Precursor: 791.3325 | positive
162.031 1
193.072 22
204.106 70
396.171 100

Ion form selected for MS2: [2M+H]+
What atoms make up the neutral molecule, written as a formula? C17H25N5O4S
Which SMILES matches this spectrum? C1CC(C(C)N(C)C(=O)c2ccc3[nH]c(=O)[nH]c3n2)CCN1S(=O)(=O)CC
Instrument: Bruker timsTOF Pro 2
CE: 40 eV
CCS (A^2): 258.5
